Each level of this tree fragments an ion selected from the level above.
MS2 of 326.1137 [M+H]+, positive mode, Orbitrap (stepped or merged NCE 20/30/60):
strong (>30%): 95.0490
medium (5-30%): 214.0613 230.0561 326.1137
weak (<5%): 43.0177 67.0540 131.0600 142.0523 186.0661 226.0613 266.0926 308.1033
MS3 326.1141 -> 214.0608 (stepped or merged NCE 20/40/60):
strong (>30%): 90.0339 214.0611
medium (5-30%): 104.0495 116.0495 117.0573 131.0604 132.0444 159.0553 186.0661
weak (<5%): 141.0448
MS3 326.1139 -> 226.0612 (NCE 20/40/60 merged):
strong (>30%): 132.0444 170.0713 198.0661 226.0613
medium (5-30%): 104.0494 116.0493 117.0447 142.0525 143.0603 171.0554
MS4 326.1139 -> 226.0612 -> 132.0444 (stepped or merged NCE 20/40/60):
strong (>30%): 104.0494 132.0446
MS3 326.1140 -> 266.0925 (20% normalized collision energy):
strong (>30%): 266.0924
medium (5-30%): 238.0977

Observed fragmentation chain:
C17H16N3O4+ -(C6H8O2)-> C11H8N3O2+
C17H16N3O4+ -(C5H8O2)-> C12H8N3O2+ -(C4H2N2O)-> C8H6NO+
C17H16N3O4+ -(C2H4O2)-> C15H12N3O2+
Question: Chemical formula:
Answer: C17H15N3O4
Question: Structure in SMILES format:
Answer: Cc1ccc(CC(=O)Nc2cccc(-n3ccc(C(=O)O)n3)c2)o1
